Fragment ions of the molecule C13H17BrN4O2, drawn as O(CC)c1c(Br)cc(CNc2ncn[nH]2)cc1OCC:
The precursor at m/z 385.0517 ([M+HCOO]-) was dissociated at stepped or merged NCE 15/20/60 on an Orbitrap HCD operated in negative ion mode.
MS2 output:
44.9976 6
78.9183 47
82.0279 35
187.0626 6
202.0497 7
203.0576 4
339.0460 100
